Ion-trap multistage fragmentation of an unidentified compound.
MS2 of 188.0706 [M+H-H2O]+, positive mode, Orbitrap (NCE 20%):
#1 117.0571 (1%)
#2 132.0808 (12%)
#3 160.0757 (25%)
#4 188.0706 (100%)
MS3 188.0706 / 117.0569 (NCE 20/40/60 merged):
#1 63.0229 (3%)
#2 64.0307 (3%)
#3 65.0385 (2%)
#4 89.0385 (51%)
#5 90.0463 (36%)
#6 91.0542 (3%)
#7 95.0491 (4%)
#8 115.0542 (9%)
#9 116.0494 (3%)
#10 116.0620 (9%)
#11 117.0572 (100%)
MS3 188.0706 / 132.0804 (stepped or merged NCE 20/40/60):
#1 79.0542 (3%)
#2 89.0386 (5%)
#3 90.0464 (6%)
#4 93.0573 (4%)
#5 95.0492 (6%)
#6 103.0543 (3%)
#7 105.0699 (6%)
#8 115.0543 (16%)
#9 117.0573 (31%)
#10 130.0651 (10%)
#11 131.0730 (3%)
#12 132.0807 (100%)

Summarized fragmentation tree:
C11H10NO2+, minus C3H3O2 gives C8H7N+
C11H10NO2+, minus C2O2 gives C9H10N+
Molecular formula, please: C11H11NO3. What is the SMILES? c1cccc2c(CO)cn(CC(=O)O)c12.
